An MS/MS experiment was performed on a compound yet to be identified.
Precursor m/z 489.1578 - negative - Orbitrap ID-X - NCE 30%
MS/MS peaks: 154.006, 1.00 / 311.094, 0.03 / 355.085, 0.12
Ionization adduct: [M-H]-
Which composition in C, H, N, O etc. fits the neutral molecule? C28H27ClN2O4
Proposed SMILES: CCc1ccc(N2C(=O)CC(N(CCc3ccc(OC)cc3)C(=O)c3ccc(Cl)cc3)C2=O)cc1
